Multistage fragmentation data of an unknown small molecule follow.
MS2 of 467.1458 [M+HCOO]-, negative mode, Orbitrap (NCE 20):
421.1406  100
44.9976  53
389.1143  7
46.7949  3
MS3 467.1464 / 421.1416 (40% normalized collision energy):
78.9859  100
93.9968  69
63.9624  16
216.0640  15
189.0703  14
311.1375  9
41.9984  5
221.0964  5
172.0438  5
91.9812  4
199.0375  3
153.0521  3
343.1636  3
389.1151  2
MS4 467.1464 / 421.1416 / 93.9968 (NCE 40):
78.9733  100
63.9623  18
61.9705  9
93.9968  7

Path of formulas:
C19H26F3N2O6S-, minus CH2O2 gives C18H24F3N2O4S-, minus C17H20F3NO2 gives CH4NO2S-
Formula: C18H25F3N2O4S
Smiles: COC1(CNC(=O)CCc2ccc(C(F)(F)F)cc2)CCN(S(C)(=O)=O)CC1
